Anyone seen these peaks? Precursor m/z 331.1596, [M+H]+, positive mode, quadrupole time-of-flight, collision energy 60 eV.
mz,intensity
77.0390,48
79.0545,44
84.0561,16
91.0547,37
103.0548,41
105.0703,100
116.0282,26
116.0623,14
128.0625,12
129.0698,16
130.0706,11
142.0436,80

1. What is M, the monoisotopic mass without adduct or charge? 330.1514
2. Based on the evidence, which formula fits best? C17H22N4OS
3. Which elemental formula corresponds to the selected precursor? C17H23N4OS+
4. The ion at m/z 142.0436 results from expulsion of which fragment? C12H15NO
5. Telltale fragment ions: 91.0547 = benzyl/tropylium, 77.0390 = phenyl
6. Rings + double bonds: 9
7. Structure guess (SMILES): C=CCN(CCc1ccccc1)C(=O)C(C)Sc1nncn1C
8. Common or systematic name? 2-[(4-methyl-4H-1,2,4-triazol-3-yl)sulfanyl]-N-(2-phenylethyl)-N-(prop-2-en-1-yl)propanamide
